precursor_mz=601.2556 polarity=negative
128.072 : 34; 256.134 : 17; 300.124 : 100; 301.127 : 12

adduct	[2M-H]-
formula	C17H19NO4
rdbe	9
smiles	O=C(O)C1CCCCN1C(=O)CCc1cc2ccccc2o1
instrument	Bruker timsTOF Pro 2
collision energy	20/40/60 eV combined
ccs	239.5
